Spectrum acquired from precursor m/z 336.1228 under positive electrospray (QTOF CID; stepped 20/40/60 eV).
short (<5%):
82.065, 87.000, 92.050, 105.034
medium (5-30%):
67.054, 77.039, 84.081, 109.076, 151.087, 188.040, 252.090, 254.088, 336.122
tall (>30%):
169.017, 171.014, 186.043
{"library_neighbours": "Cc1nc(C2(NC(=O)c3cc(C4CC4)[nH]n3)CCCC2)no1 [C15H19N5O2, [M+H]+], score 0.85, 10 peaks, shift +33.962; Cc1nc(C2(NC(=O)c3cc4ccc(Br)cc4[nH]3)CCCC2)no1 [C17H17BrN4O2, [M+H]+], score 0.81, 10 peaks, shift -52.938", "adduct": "[M+H]+", "formula": "C15H18ClN5O2", "rdbe": "9", "smiles": "Cc1nc(C2(NC(=O)c3[nH]nc(C4CC4)c3Cl)CCCC2)no1"}
